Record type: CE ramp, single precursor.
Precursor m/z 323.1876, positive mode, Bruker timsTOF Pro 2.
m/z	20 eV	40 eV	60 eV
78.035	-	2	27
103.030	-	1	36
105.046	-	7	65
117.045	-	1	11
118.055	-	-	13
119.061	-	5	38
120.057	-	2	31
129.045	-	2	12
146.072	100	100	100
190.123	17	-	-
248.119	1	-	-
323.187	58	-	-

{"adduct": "[M+H-H2O]+", "fragments": "190.123 C12H16NO+; 146.072 C8H8N3+; 129.045 C8H5N2+; 120.057 C6H6N3+; 119.061 C7H7N2+; 118.055 C7H6N2+; 117.045 C7H5N2+; 105.046 C6H5N2+", "formula": "C19H24N4O2", "name": "3-(2-methoxyphenyl)-1-[4-(2-methylpyrimidin-4-yl)piperazin-1-yl]propan-1-one", "smiles": "COc1ccccc1CCC(=O)N1CCN(c2ccnc(C)n2)CC1"}
